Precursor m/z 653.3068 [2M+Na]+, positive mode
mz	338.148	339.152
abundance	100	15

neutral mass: 315.1583
formula: C17H21N3O3
fragments: 338.148 C17H21N3NaO3+
instrument: Bruker timsTOF Pro 2
collision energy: stepped 20/40/60 eV
ccs: 243.1
